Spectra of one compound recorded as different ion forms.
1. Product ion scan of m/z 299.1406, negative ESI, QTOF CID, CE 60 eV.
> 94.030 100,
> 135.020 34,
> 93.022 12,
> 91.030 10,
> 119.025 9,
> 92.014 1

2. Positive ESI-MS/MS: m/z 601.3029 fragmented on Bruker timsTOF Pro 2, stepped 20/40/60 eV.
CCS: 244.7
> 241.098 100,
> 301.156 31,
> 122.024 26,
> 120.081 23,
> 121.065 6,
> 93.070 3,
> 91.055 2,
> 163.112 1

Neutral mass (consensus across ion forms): 300.1479 from 299.1406 as [M-H]-, 300.1478 from 601.3029 as [2M+H]+
- Provide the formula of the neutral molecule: C17H20N2O3
- Peak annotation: from the [M-H]- precursor, 135.020 C6H3N2O2-, 119.025 C6H3N2O-, 94.030 C5H4NO-, 93.022 C5H3NO-, 91.030 C5H3N2-
- Which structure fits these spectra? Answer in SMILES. CC(C)OCc1ccc(CNC(=O)c2ccc(O)nc2)cc1
